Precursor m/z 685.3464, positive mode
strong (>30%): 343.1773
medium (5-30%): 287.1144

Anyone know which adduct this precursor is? [2M+H]+. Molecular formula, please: C18H22N4O3. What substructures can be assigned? ester; amide; benzene ring. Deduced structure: Cc1cc(C(=O)OC(C)(C)C)cc(C(=O)N2CCn3cnnc3C2)c1. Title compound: tert-butyl 3-methyl-5-{5H,6H,7H,8H-[1,2,4]triazolo[4,3-a]pyrazine-7-carbonyl}benzoate. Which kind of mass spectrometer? Bruker timsTOF Pro 2. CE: 20 eV. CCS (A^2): 250.8.
